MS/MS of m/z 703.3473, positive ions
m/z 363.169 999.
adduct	[2M+Na]+
neutral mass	340.1787
formula	C20H24N2O3
fragments	363.169 C20H24N2NaO3+
rdbe	10
instrument	Bruker timsTOF Pro 2
collision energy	60 eV
ccs	257.3
